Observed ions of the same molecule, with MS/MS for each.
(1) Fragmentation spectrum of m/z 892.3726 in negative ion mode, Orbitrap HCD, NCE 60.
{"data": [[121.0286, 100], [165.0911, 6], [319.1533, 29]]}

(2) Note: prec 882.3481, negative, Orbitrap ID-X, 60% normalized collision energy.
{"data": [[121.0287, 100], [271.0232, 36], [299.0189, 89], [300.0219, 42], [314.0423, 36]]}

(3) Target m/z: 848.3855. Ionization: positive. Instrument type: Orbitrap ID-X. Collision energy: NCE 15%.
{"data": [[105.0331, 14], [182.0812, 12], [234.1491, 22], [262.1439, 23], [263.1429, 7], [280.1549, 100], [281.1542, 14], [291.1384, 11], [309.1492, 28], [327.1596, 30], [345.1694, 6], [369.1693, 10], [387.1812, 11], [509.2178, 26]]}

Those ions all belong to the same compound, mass 847.3744 from 892.3726 as [M+HCOO]-, 847.3787 from 882.3481 as [M+Cl]-, 847.3782 from 848.3855 as [M+H]+.
FORMULA: C46H57NO14
SMILES: C1C(OC(=O)C(O)C(NC(=O)CCCCC)c2ccccc2)C(C)=C2C(OC(C)=O)C(=O)C3(C)C(O)CC4OCC4(OC(C)=O)C3C(OC(=O)c3ccccc3)C1(O)C2(C)C
NAME: Taxol C
